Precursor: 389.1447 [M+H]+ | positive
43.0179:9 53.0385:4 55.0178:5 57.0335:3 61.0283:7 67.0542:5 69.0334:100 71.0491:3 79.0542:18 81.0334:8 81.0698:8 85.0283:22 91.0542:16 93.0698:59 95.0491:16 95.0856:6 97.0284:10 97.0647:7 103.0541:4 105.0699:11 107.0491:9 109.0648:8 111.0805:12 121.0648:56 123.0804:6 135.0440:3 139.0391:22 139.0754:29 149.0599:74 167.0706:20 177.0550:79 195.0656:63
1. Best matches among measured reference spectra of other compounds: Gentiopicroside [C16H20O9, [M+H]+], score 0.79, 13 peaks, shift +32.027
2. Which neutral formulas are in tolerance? C14H24F4N4S2 (-1.1 ppm), C17H24O10 (+1.2 ppm), C16H19F3N4O4 (+4.1 ppm), C12H24ClF2N6O2P (+5.0 ppm); 62 CHNOPSFCl formulas within 5 ppm
3. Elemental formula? C17H24O10
4. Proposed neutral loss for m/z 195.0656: C7H14O6
5. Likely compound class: Lipids and lipid-like molecules > Prenol lipids > Terpene glycosides
6. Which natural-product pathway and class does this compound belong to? Terpenoids; Monoterpenoids
7. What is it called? Verbenalin
8. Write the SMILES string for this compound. COC(=O)C1=COC(OC2OC(CO)C(O)C(O)C2O)C2C(C)CC(=O)C12
9. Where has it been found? Verbena officinalis, Verbena hastata, among others
10. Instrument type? Orbitrap ID-X
11. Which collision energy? 60% (normalized)
